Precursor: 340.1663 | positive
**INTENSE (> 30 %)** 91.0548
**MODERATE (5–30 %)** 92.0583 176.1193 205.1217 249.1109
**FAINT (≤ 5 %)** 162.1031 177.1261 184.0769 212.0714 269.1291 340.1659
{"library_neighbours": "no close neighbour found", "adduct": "[M+H]+", "neutral_mass": "339.1583", "formula": "C19H21N3O3", "diagnostic_ions": "91.0548 = benzyl/tropylium", "rdbe": "11", "groups": "amide, lactam, benzene ring, pyridine, piperazine", "smiles": "CC1CN(C(=O)c2ccc(OCc3ccccc3)cn2)CC(=O)N1C", "name": "4-[5-(benzyloxy)pyridine-2-carbonyl]-1,6-dimethylpiperazin-2-one", "instrument": "Bruker timsTOF Pro 2", "collision_energy": "40 eV", "ccs": "186.0"}
